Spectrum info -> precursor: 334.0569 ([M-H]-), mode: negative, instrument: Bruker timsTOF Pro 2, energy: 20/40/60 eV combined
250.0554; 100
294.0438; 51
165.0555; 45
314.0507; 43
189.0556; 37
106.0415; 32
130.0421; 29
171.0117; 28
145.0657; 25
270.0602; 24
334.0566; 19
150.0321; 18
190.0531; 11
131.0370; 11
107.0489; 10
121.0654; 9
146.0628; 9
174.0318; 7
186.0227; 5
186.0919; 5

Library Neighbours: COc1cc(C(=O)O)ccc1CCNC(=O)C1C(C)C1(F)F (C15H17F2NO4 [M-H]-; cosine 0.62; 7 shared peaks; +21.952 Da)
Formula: C13H15F2NO5S
Neutral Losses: FH (hydrogen fluoride) to 314.0507
Smiles: COc1cc(S(=O)(=O)NC2(C)CC(F)(F)C2)ccc1C(=O)O
Name: 4-[(3,3-difluoro-1-methylcyclobutyl)sulfamoyl]-2-methoxybenzoic acid
